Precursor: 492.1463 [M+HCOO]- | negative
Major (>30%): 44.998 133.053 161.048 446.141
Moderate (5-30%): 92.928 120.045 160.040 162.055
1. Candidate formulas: C23H27Cl2N3O2 (+0.1 ppm), C27H23F2NOS (+2.8 ppm), C16H29ClF2N3O5P (-4.6 ppm), C17H29Cl2F2N3O4 (-5.0 ppm); 103 CHNOPSFCl formulas within 5 ppm
2. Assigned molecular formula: C23H27Cl2N3O2
3. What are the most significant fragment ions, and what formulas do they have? 446.141 C23H26Cl2N3O2-, 162.055 C9H8NO2-, 160.040 C9H6NO2-, 120.045 C7H6NO-
4. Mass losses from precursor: CH2O2 (formic acid from the adduct) to 446.141
5. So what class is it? Organoheterocyclic compounds > Diazinanes > Piperazines
6. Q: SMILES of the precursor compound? C1CC(=O)Nc2cc(OCCCCN3CCN(c4cccc(Cl)c4Cl)CC3)ccc21
7. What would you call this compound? Aripiprazole
8. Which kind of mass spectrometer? Orbitrap ID-X, MSn scans merged into one pseudo-MS2
9. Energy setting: stepped or merged NCE 15/20/40/60
